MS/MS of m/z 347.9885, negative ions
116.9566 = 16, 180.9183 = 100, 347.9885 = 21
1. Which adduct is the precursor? [M-H]-
2. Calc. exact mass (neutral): 348.9958
3. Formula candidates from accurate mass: C11H12ClN3O4S2 (0.0 ppm), C9H14ClFNO6PS (+1.6 ppm), C11H10Cl2FN5OS (-2.7 ppm), C11H5FN7O2PS (+3.1 ppm), C10H7ClF2N5O3P (+4.2 ppm); 54 CHNOPSFCl formulas within 5 ppm
4. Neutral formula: C11H12ClN3O4S2
5. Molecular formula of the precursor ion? C11H11ClN3O4S2-
6. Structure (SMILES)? Cc1c(C(NS(=O)(=O)c2ccc(Cl)s2)C(=O)O)cnn1C
7. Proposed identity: 2-(5-chlorothiophene-2-sulfonamido)-2-(1,5-dimethyl-1H-pyrazol-4-yl)acetic acid
8. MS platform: Orbitrap ID-X
9. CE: NCE 15
